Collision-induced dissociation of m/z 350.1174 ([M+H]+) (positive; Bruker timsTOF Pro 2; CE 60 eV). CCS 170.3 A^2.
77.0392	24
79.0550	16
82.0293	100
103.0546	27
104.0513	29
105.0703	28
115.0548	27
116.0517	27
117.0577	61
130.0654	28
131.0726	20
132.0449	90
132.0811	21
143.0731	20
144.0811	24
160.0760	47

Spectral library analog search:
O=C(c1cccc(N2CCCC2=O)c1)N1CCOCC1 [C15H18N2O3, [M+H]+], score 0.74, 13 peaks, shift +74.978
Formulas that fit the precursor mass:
C16H16F5NO2 (0.0 ppm), C15H17FN5O2P (-0.8 ppm), C16H19N3O4S (+1.4 ppm), C10H22Cl2FN5O3 (+5.0 ppm), C15H22F2NO2PS (+7.0 ppm); 84 CHNOPSFCl formulas within 10 ppm
Neutral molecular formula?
C16H19N3O4S
Q: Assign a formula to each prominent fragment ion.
160.0760 C10H10NO+; 130.0654 C9H8N+; 82.0293 C4H4NO+
Compound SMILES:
Cc1cc(C(=O)N2CCCc3ccc(S(=O)(=O)N(C)C)cc32)on1
Identified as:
N,N-dimethyl-1-(3-methyl-1,2-oxazole-5-carbonyl)-1,2,3,4-tetrahydroquinoline-7-sulfonamide
